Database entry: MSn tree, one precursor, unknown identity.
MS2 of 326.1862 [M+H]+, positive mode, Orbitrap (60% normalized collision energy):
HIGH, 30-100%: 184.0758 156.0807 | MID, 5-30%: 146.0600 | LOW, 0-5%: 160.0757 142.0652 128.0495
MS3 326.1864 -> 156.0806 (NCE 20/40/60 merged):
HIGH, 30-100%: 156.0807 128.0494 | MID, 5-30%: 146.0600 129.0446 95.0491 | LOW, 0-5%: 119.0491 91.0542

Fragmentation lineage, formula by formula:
C19H24N3O2+ -(C8H14N2O2)-> C11H10N+
{"formula": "C19H23N3O2", "smiles": "C(=O)(CCc1ccc2ccccc2n1)N1CCC(C(=O)NC)CC1"}
